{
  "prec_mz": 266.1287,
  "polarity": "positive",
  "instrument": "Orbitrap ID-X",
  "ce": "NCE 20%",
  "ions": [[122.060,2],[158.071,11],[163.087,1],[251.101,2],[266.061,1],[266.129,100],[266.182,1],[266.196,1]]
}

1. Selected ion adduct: [M+H]+
2. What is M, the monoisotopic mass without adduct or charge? 265.1215
3. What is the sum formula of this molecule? C16H15N3O
4. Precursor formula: C16H16N3O+
5. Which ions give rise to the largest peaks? 158.071 C9H8N3+
6. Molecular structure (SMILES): c1cc(Nc2ccc(OC)cc2)nn1-c1ccccc1
